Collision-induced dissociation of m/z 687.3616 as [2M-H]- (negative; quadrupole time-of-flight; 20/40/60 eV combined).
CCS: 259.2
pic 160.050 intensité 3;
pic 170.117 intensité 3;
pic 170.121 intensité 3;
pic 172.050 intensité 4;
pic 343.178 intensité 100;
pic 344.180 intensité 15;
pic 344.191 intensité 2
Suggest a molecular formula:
C18H24N4O3
Unsaturation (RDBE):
9
SMILES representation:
N1(C(=O)c2ccc3[nH]ncc3c2)CCCC(C(=O)NC(CC)CO)C1
